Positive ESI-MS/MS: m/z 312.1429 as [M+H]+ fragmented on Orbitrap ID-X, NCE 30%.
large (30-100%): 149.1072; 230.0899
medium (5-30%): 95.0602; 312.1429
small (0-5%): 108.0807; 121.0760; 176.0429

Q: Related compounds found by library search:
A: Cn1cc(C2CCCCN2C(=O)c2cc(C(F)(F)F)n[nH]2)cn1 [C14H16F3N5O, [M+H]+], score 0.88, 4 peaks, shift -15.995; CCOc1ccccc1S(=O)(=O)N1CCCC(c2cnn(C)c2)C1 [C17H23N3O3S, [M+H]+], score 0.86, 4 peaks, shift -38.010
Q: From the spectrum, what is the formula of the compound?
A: C14H16F3N5
Q: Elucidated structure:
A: Cn1cc(C2CCCCN2c2cc(C(F)(F)F)ncn2)cn1
